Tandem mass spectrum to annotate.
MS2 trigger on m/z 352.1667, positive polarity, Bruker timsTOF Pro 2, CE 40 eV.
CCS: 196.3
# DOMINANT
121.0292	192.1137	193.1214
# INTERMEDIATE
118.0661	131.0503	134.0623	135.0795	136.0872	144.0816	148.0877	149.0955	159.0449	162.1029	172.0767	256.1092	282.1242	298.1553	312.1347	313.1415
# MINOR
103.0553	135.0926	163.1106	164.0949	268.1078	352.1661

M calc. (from [M+H]+): 352.1667 - 1.0073 = 351.1594 Da
Accurate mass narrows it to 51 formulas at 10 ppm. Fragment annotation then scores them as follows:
C20H21N3O3 +3.2 ppm, 100%
C15H22ClN7O +5.7 ppm, 100%
C14H22N7O2P +6.2 ppm, 100%
Tie-break: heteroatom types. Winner C20H21N3O3 (+3.2 ppm, RDBE 12); runner-up C15H22ClN7O needs more element kinds.
Main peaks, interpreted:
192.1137 C10H14N3O+, loss of C10H8O2
159.0449 C10H7O2+, loss of C10H15N3O
148.0877 C8H10N3+, loss of C12H12O3
134.0623 C8H8NO+, loss of C12H14N2O2
121.0292 C7H5O2+, loss of C13H17N3O
Putative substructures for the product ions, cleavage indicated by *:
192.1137 *N(C)c1ccc(N2CCOCC2)nc1
159.0449 *C(=O)c1ccc(OCC#C)cc1
134.0623 *c1ccc(C(=O)N(*)C)cc1
121.0292 *Oc1ccc(C(*)=O)cc1
Answer: C20H21N3O3, C#CCOc1ccc(C(=O)N(C)c2ccc(N3CCOCC3)nc2)cc1
